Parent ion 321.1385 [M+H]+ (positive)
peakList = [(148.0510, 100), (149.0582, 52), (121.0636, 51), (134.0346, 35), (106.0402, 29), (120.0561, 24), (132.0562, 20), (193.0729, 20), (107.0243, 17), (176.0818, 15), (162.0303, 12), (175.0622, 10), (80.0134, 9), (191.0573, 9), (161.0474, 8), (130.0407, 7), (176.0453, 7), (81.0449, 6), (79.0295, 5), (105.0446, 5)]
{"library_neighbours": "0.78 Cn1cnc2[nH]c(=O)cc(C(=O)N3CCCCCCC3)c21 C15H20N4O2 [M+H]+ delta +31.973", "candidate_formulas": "C15H20N4O2S (+1.6 ppm), C20H17FN2O (-4.0 ppm), C9H22F2N4O4S (-5.5 ppm); 47 CHNOPSFCl formulas within 10 ppm", "formula": "C15H20N4O2S", "rdbe": "8", "groups": "amide, thioether, pyridine, imidazole", "smiles": "CCSC1CCCC1NC(=O)c1cc(=O)[nH]c2ncn(C)c12", "name": "N-[2-(ethylsulfanyl)cyclopentyl]-1-methyl-5-oxo-1H,4H,5H-imidazo[4,5-b]pyridine-7-carboxamide", "instrument": "Bruker timsTOF Pro 2", "collision_energy": "60 eV", "ccs": "178.5"}
